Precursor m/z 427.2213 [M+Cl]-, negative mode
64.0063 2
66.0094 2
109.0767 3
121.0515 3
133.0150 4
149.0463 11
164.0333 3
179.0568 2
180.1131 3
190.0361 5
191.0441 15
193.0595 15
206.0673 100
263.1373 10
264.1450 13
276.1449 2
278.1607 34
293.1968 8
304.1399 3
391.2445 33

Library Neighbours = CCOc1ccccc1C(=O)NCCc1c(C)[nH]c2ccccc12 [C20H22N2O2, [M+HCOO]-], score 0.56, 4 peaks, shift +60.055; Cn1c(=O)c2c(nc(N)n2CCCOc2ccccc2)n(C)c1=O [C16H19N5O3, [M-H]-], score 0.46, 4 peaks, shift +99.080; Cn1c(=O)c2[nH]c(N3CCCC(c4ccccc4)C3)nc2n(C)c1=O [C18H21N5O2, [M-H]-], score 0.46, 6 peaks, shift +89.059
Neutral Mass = 392.2536
Candidate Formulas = C21H41ClO2S (+0.8 ppm), C22H33F5 (+4.2 ppm), C19H32N6O3 (-4.3 ppm), C21H35F3O3 (-4.9 ppm); 21 CHNOPSFCl formulas within 5 ppm
Formula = C19H32N6O3
Neutral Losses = ClH (hydrogen chloride) to 391.2445
Class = Purines and purine derivatives
Smiles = CC(C)CCNC(=O)Cn1c(NCCC(C)C)nc2c1c(=O)n(C)c(=O)n2C
Instrument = Orbitrap ID-X, MSn scans merged into one pseudo-MS2
Collision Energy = stepped or merged NCE 15/20/40/60
